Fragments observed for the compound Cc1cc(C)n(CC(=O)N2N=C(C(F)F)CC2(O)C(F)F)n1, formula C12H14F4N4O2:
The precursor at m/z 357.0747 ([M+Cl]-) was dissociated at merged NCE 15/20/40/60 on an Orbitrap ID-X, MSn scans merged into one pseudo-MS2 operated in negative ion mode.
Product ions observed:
49.008 26
95.061 22 C5H7N2-
116.008 30
117.016 85
167.024 23 C5H3F4N2-
253.079 19
281.085 55 C12H11F2N4O2-
321.098 100 C12H13F4N4O2-
